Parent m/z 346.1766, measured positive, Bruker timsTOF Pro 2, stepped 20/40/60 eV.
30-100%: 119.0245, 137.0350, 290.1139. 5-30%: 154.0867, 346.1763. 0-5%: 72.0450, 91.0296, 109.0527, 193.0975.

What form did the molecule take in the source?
[M+H]+
Deduce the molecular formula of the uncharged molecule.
C18H23N3O4
Canonical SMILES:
CC(C)COc1ccc(NC(=O)N2CCOC(c3ccco3)C2)cn1
